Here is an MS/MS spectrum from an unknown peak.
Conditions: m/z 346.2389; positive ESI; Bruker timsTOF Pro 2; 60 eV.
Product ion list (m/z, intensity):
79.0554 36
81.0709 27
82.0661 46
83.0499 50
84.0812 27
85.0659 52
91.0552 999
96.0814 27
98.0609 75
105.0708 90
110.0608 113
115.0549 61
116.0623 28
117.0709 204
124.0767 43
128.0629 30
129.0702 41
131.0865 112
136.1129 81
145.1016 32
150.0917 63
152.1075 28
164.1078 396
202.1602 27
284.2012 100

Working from [M+H]+: M = 346.2389 - 1.0073 = 345.2316 Da.
Only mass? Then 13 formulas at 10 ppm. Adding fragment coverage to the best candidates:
C21H31NO3 +3.6 ppm, 100%
C19H28FN5 -3.6 ppm, 88%
C15H32N5O2P +6.6 ppm, 83%
C16H29F2N5O -6.9 ppm, 83%
m/z 110.0608: C6H8NO+ (C21H31NO3); unassigned (C19H28FN5).
Top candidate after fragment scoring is C21H31NO3 at +3.6 ppm with RDBE 7.
MS2 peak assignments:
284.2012 C19H26NO+, loss of C2H6O2
164.1078 C10H14NO+, loss of C11H18O2
136.1129 C9H14N+, loss of C12H18O3
131.0865 C10H11+, loss of C11H21NO3
117.0709 C9H9+, loss of C12H23NO3
110.0608 C6H8NO+, loss of C15H24O2
105.0708 C8H9+, loss of C13H23NO3
98.0609 C5H8NO+, loss of C16H24O2
91.0552 C7H7+, loss of C14H25NO3; benzyl/tropylium
Parts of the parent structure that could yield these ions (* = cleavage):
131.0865 *C(*)CCCc1ccccc1
117.0709 *CCCc1ccccc1
110.0608 *C(=O)N1CCCC(*)C1
105.0708 *CCc1ccccc1
Solution: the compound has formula C21H31NO3 and SMILES COC1(C(=O)N2CCCC(CCCc3ccccc3)C2)CCOCC1.
